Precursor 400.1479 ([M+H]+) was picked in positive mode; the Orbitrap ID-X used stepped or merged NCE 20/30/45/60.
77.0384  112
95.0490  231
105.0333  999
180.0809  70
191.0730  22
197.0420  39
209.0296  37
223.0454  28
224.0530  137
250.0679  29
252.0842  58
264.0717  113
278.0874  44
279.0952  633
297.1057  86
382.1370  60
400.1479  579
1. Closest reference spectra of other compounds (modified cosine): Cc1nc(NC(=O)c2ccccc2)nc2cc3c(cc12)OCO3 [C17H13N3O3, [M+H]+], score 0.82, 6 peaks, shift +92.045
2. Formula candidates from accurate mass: C24H21N3OS (+0.2 ppm), C15H27ClFN3O4S (+2.9 ppm), C18H24Cl2FN5 (+3.4 ppm); 68 CHNOPSFCl formulas within 5 ppm
3. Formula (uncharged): C24H21N3OS
4. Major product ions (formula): 382.1370 C24H20N3S+, 279.0952 C17H15N2S+, 278.0874 C17H14N2S+, 264.0717 C16H12N2S+, 105.0333 C7H5O+, 77.0384 C6H5+
5. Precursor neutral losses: H2O (water) to 382.1370
6. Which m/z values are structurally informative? 105.0333 = benzoyl, 77.0384 = phenyl
7. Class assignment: Benzoic acids and derivatives
8. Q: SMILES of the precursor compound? CCc1nc(-c2cccc(C)c2)c(-c2ccnc(NC(=O)c3ccccc3)c2)s1
